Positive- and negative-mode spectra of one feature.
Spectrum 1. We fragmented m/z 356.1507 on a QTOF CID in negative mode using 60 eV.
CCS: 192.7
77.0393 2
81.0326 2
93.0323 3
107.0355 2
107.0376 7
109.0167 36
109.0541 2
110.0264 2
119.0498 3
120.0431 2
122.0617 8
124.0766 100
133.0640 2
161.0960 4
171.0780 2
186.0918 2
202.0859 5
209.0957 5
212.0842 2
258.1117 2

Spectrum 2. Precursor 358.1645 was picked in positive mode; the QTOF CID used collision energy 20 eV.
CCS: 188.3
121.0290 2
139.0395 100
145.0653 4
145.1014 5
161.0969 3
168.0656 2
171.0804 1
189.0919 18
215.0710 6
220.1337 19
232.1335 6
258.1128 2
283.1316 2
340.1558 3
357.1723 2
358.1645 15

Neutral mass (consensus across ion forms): 357.1580 from 356.1507 as [M-H]-; 357.1572 from 358.1645 as [M+H]+
formula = C20H23NO5
fragments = from the [M+H]+ precursor, 232.1335 C14H18NO2+; 220.1337 C13H18NO2+; 215.0710 C13H11O3+; 189.0919 C12H13O2+; 139.0395 C7H7O3+
smiles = Cc1oc(CN(C)C(=O)C2CCCOC2c2ccccc2)cc1C(=O)O
